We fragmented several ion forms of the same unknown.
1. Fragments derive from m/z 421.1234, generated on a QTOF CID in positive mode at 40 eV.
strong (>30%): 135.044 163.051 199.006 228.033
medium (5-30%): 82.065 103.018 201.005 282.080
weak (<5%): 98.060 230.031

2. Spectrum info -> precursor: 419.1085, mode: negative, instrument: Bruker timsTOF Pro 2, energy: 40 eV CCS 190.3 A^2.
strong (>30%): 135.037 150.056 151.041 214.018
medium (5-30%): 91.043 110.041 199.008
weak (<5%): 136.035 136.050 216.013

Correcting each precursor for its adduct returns 420.1161 from 421.1234 as [M+H]+; 420.1158 from 419.1085 as [M-H]-.
- Which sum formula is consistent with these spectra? C20H21FN2O5S
- Base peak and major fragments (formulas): from the [M+H]+ precursor, 282.080 C13H16NO4S+, 228.033 C9H10NO4S+, 199.006 C8H7O4S+, 135.044 C8H7O2+, 82.065 C5H8N+
- What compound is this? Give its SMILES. COC(=O)c1ccc(S(=O)(=O)N2CCC(C(=O)Nc3ccc(F)cc3)CC2)cc1
